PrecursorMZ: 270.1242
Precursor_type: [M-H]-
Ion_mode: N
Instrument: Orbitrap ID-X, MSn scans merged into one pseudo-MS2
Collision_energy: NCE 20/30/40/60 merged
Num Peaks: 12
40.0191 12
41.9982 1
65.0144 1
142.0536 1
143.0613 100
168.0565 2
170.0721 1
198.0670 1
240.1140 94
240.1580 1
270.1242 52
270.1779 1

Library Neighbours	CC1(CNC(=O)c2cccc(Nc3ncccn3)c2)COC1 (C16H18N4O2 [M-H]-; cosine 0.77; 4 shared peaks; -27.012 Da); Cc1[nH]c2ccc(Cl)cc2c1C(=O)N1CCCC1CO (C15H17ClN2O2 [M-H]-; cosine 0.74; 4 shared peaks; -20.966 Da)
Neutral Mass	271.1321
Candidate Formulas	C15H17N3O2 (-2.2 ppm), C10H17F4N3O (+2.6 ppm), C7H19ClFN7O (-3.3 ppm); 8 CHNOPSFCl formulas within 5 ppm
Formula	C15H17N3O2
Fragments	240.1140 C14H14N3O-, 143.0613 C9H7N2-, 40.0191 C2H2N-
Smiles	c1cccc(-c2ncc(C(=O)NCC3(C)COC3)[nH]2)c1
